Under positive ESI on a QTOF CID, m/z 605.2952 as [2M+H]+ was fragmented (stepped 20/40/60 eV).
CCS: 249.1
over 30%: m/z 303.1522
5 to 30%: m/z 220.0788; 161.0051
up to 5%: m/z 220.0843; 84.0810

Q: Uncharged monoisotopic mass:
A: 302.1453
Q: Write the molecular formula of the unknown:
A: C17H22N2OS
Q: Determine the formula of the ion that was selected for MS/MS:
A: C34H45N4O2S2+
Q: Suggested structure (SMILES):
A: CCCN(C(=O)c1ccc2sccc2c1)C1CCNCC1
